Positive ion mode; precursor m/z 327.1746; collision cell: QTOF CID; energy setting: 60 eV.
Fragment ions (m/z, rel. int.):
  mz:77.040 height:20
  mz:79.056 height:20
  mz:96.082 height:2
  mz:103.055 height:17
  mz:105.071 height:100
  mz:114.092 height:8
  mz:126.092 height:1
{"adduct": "[M+H]+", "fragments": "105.071 C8H9+; 79.056 C6H7+; 77.040 C6H5+", "diagnostic_ions": "77.040 = phenyl", "formula": "C16H26N2O3S", "smiles": "c1ccc(CS(=O)(=O)NCCCN2CCC(O)CC2)cc1C"}
